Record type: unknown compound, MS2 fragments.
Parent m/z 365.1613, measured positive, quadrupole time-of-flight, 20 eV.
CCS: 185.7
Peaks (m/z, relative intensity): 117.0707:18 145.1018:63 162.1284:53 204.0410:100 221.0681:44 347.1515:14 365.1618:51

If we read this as [M+H]+, the neutral should be 365.1613 - 1.0073 = 364.1540 Da.
A 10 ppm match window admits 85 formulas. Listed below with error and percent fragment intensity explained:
C12H22ClFN8O2 +0.5 ppm, 100%
C20H20N4O3 +1.3 ppm, 100%
C17H21FN4O4 -1.8 ppm, 95%
Result: C20H20N4O3 (+1.3 ppm, RDBE 13). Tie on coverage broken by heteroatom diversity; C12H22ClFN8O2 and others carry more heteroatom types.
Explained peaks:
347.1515 C20H19N4O2+, loss of water (H2O)
221.0681 C9H9N4O3+, loss of C11H12
204.0410 C9H6N3O3+, loss of C11H15N
162.1284 C11H16N+, loss of C9H5N3O3
145.1018 C11H13+, loss of C9H8N4O3
117.0707 C9H9+, loss of C11H12N4O3
Parts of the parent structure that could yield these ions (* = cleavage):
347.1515 *c1nc2nc(C(=O)NCC3(c4ccccc4C)CC3)cc(C)c2c(=O)[nH]1
221.0681 *NC(=O)c1cc(C)c2c(=O)[nH]c(O)nc2n1
204.0410 *C(=O)c1cc(C)c2c(=O)[nH]c(O)nc2n1
162.1284 *NCC1(c2ccccc2C)CC1
ID: Cc1ccccc1C1(CNC(=O)c2cc(C)c3c(=O)[nH]c(O)nc3n2)CC1  FORMULA: C20H20N4O3
